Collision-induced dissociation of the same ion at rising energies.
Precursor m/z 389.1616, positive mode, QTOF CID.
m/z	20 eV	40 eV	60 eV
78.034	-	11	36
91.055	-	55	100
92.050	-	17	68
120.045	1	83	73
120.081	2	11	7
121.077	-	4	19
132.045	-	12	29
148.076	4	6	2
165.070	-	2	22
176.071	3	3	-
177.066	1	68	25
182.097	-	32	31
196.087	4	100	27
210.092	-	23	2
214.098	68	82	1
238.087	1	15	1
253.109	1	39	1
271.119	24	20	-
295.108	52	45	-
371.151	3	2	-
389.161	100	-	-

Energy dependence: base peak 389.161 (C22H21N4O3+) at low CE -> 91.055 (C7H7+) at high CE.
ADDUCT	[M+H]+
FRAGMENTS	295.108 C17H15N2O3+, 271.119 C14H15N4O2+, 253.109 C14H13N4O+, 214.098 C12H12N3O+, 196.087 C12H10N3+, 177.066 C9H9N2O2+, 132.045 C8H6NO+, 121.077 C7H9N2+
FORMULA	C22H20N4O3
SMILES	O=C(Cc1ccccc1)NCC(=O)Nc1cccc(C(=O)Nc2ccccn2)c1
